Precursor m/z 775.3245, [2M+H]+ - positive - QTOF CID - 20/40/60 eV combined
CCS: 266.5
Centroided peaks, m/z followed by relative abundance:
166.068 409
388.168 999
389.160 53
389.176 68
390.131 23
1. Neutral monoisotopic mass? 387.1594
2. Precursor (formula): C40H45F2N6O8+
3. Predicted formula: C20H22FN3O4
4. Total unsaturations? 11
5. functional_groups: amide, aniline nitrogen, benzene ring, piperidine, furan, aryl fluoride
6. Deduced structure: O=C(CN1CCOc2cc(F)ccc21)NC1CCN(C(=O)c2ccco2)CC1
